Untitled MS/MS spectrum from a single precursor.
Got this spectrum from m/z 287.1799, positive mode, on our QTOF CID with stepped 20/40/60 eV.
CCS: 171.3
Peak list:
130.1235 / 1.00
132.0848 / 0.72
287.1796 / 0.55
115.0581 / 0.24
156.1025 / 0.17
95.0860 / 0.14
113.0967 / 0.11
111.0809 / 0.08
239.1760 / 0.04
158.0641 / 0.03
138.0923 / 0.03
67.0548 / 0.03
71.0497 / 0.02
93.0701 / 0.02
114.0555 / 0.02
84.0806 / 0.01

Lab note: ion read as [M+H]+, so M = 287.1799 - 1.0073 = 286.1726 Da.
How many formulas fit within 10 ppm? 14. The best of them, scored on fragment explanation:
C14H26N2O2S +3.9 ppm, 100%
C7H23FN8OS +9.3 ppm, 80%
C11H22N6O3 -9.5 ppm, 62%
Preferred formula C14H26N2O2S -- +3.9 ppm, RDBE 3, strongest fragment support.
Explaining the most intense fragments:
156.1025 C8H14NO2+, loss of C6H13NS
132.0848 C6H14NS+, loss of C8H13NO2
130.1235 C7H16NO+, loss of C7H11NOS
115.0581 C6H11S+, loss of C8H16N2O2
95.0860 C7H11+, loss of C7H16N2O2S
Observed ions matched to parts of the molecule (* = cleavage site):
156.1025 *C(=O)NCCC1CCCCO1
132.0848 *NC1CCC(SC)C1
130.1235 *NCCC1CCCCO1
115.0581 *C1CCC(SC)C1
Assigned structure CSC1CCC(NC(=O)NCCC2CCCCO2)C1; molecular formula C14H26N2O2S.
